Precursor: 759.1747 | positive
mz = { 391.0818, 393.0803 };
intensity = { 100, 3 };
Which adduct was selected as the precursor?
[2M+Na]+
Based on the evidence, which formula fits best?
C16H15F3N4OS
MS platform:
Bruker timsTOF Pro 2
CE:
20 eV
Collision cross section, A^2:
244.5
